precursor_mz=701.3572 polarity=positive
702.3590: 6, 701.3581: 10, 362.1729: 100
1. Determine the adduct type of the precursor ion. [2M+Na]+
2. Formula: C21H25NO3
3. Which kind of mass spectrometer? Bruker timsTOF Pro 2
4. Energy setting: 20 eV
5. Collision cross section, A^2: 253.3
